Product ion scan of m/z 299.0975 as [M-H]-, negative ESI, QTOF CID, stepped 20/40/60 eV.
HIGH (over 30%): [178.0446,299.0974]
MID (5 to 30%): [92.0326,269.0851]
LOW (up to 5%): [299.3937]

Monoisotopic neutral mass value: 300.1045. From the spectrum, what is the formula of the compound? C15H16N4OS. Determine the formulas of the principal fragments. 269.0851 C14H13N4S-; 178.0446 C8H8N3S-. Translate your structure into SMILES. C(Nc1nc(CC)nc2sccc12)c1cccc(CO)n1. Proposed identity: {6-[({2-ethylthieno[2,3-d]pyrimidin-4-yl}amino)methyl]pyridin-2-yl}methanol.
